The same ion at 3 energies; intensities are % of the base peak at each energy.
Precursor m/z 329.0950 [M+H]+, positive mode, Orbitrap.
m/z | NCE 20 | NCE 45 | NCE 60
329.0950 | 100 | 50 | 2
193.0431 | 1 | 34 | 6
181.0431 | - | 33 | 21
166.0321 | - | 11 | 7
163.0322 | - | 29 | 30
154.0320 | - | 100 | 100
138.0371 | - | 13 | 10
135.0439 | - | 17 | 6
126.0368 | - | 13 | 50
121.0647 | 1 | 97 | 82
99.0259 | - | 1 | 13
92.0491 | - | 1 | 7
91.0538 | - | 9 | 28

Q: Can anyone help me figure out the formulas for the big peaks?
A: 193.0431 C9H9N2OS+, 181.0431 C8H9N2OS+, 163.0322 C8H7N2S+, 135.0439 C8H7O2+, 121.0647 C8H9O+, 91.0538 C7H7+
Q: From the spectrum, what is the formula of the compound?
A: C17H16N2O3S
Q: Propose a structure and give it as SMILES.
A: COc1cccc(C(=O)Cn2cnc3sc(C)c(C)c3c2=O)c1
